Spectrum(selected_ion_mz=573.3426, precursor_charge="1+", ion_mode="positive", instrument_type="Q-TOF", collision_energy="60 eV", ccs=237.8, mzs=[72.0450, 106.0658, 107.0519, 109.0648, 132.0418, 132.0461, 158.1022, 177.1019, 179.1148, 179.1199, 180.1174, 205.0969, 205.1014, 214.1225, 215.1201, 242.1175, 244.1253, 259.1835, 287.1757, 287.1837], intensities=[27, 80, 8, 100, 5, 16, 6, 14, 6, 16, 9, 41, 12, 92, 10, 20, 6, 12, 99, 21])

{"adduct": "[2M+H]+", "formula": "C17H22N2O2", "fragments": "259.1835 C16H23N2O+, 215.1201 C13H15N2O+, 179.1199 C10H15N2O+, 132.0461 C8H6NO+, 109.0648 C7H9O+, 107.0519 C7H7O+, 106.0658 C7H8N+, 72.0450 C3H6NO+", "smiles": "CN(C)C(=O)Cc1ccc(NC(=O)C2C3CCCC32)cc1"}
